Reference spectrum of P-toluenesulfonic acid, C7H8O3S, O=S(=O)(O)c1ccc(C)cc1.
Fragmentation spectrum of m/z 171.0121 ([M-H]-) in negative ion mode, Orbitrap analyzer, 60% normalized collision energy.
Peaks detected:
# Tall (> 30 %)
79.957 [O3S-]
# Medium (5–30 %)
107.050
